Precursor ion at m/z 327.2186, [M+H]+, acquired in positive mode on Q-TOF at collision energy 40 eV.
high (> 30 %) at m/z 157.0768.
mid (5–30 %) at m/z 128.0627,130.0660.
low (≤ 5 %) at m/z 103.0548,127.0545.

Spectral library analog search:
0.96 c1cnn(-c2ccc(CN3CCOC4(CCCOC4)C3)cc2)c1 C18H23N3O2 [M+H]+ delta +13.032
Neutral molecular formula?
C19H26N4O
Annotate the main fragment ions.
157.0768 C10H9N2+; 130.0660 C9H8N+; 128.0627 C10H8+
SMILES:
CC1C(N2CCOCC2)CCN1Cc1ccc(-n2cccn2)cc1
Library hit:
4-[(2R,3R)-2-methyl-1-{[4-(1H-pyrazol-1-yl)phenyl]methyl}pyrrolidin-3-yl]morpholine
